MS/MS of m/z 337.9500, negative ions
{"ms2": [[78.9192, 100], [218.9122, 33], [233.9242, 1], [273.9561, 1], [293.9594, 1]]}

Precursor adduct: [M-H]-
Determine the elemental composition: C10H11BrFNO4S
Elemental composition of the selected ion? C10H10BrFNO4S-
Candidate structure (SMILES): O=C(O)c1ccc(Br)cc1S(=O)(=O)NCCCF
Q: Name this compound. 4-bromo-2-[(3-fluoropropyl)sulfamoyl]benzoic acid
Instrument: Bruker timsTOF Pro 2
Energy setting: 40 eV
Collision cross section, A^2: 234.2
